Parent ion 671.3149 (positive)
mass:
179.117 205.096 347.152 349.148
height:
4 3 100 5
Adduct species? [2M+Na]+
Formula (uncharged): C15H24N4O2S
What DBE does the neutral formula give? 6
Best-matching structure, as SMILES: c1nc(CNC(=O)NCCC(=O)N2CCCCC2)sc1CC
Instrument: Bruker timsTOF Pro 2
Which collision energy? 40 eV
CCS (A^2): 258.3
